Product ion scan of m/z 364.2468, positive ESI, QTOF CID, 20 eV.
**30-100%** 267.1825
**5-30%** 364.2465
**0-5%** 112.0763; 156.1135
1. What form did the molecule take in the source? [M+H]+
2. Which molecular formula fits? C17H29N7O2
3. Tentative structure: CCc1nncn1CCNC(=O)N1CCN(C(=O)N2CCCCC2)CC1
4. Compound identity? N-[2-(3-ethyl-4H-1,2,4-triazol-4-yl)ethyl]-4-(piperidine-1-carbonyl)piperazine-1-carboxamide
